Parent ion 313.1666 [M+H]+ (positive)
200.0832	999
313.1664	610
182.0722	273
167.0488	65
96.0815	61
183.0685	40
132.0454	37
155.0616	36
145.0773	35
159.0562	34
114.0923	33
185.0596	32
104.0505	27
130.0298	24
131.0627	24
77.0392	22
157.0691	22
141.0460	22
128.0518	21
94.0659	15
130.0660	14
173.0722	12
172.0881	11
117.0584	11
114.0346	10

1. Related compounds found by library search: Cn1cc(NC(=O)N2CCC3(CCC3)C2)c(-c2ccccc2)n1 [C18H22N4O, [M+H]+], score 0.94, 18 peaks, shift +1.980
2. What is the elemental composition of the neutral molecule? C17H20N4O2
3. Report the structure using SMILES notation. Cn1cc(NC(=O)N2CC(O)C3(CC3)C2)c(-c2ccccc2)n1
4. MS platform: Bruker timsTOF Pro 2
5. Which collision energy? stepped 20/40/60 eV
6. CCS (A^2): 182.0
